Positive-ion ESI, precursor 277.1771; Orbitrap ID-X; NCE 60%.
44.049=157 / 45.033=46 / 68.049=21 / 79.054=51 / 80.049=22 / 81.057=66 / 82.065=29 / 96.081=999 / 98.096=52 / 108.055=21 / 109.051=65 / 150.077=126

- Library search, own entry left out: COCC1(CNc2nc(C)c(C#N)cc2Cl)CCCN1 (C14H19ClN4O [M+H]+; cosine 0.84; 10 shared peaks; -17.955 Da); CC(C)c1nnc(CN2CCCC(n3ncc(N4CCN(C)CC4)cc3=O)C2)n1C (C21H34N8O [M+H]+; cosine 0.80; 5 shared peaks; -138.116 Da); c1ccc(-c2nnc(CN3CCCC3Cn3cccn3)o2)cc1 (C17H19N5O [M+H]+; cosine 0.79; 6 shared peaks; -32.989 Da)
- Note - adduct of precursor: [M+H]+
- Exact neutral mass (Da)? 276.1699
- Formula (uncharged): C13H20N6O
- Does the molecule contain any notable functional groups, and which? methoxy; secondary amine; pyrrolidine; pyrimidine
- Which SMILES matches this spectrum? n1cnn2c(NCC3(COC)CCCN3)cc(C)nc12
